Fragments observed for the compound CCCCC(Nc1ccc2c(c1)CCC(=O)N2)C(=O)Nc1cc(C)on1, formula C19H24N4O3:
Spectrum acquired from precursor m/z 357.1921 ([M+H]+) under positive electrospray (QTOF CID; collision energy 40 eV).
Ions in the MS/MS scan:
99.055,3 133.077,3 134.084,5 161.072,10 162.079,40 175.087,41
188.095,26 231.150,100
